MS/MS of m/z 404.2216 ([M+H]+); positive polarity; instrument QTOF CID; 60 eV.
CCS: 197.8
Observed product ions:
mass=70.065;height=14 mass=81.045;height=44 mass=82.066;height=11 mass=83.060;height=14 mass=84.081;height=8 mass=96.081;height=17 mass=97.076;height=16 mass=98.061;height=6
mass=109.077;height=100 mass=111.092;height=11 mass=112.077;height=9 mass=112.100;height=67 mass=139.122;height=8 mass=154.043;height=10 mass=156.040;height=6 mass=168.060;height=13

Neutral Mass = 403.2139
Precursor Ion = C21H31ClN5O+
Fragments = 112.100 C6H12N2+; 109.077 C6H9N2+; 97.076 C5H9N2+; 96.081 C6H10N+; 81.045 C4H5N2+
Formula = C21H30ClN5O
Rdbe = 9
Groups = amide; tertiary amine; benzene ring; imidazole; aryl chloride
Smiles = CCn1ccnc1CN1CCCN(C(C)C(=O)Nc2cccc(Cl)c2C)CC1
Name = N-(3-chloro-2-methylphenyl)-2-{4-[(1-ethyl-1H-imidazol-2-yl)methyl]-1,4-diazepan-1-yl}propanamide
